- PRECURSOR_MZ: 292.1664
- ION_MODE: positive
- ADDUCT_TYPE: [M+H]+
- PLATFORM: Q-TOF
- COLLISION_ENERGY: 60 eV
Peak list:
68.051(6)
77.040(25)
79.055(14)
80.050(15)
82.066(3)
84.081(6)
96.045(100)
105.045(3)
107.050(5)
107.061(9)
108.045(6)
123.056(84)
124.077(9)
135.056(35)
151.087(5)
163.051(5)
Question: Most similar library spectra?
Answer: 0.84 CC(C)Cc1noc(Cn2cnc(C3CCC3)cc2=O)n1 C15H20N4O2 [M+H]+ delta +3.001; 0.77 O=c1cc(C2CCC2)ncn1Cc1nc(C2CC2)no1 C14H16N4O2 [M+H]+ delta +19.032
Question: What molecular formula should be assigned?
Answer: C15H21N3O3
Question: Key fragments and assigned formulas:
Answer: 135.056 C7H7N2O+, 123.056 C6H7N2O+, 96.045 C5H6NO+
Question: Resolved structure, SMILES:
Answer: O=C(Cn1cnc(C2CCC2)cc1=O)NCC1CCCO1
Question: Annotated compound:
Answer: 2-(4-cyclobutyl-6-oxo-1,6-dihydropyrimidin-1-yl)-N-[(oxolan-2-yl)methyl]acetamide
